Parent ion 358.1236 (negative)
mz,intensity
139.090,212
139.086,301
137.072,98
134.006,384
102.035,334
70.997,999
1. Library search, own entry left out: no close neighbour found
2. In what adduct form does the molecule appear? [M-H]-
3. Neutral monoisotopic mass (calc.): 359.1304
4. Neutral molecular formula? C18H21N3O3S
5. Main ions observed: 139.086 C7H11N2O-; 137.072 C7H9N2O-
6. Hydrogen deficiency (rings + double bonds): 10
7. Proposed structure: CC(C)C1C(=O)NCCN1Cc1csc(-c2cccc(C(=O)O)c2)n1
8. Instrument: Bruker timsTOF Pro 2
9. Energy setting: 60 eV
10. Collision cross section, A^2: 196.2
